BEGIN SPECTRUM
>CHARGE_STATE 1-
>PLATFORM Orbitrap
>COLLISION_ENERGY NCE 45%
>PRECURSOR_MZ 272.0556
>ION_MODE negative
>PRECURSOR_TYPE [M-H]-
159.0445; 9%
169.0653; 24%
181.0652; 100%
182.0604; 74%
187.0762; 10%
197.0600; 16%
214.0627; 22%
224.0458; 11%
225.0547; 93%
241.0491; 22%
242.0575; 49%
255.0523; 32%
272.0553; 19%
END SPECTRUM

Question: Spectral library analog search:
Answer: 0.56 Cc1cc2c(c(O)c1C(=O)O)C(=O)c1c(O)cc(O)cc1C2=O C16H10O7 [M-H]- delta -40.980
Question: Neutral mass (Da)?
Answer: 273.0637
Question: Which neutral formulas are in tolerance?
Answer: C9H20ClNO2S2 (+1.8 ppm), C8H20NO3PS2 (+2.4 ppm), C14H11NO5 (-3.1 ppm); 13 CHNOPSFCl formulas within 5 ppm
Question: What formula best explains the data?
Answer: C14H11NO5
Question: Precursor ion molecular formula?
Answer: C14H10NO5-
Question: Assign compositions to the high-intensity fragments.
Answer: 255.0523 C14H9NO4-; 242.0575 C14H10O4-; 241.0491 C14H9O4-; 225.0547 C14H9O3-; 214.0627 C13H10O3-; 197.0600 C13H9O2-; 181.0652 C13H9O-; 169.0653 C12H9O-
Question: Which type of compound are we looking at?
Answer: Benzophenones
Question: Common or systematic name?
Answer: Tolcapone
Question: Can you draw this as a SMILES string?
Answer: c1(O)cc(C(=O)c2ccc(C)cc2)cc([N+](=O)[O-])c1O
